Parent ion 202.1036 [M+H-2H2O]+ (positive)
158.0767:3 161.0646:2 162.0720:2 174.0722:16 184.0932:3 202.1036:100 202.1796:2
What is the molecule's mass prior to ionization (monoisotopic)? 237.1172
Molecular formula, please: C11H16BNO4
Annotated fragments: 184.0932 C11H11BNO+, 174.0722 C9H9BNO2+
Class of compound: Phenol ethers
What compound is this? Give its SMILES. C(CO)COc1cccc2c1B(O)OC2CN
Name: Epetraborole
Instrument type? Orbitrap ID-X
Energy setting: 20% (normalized)
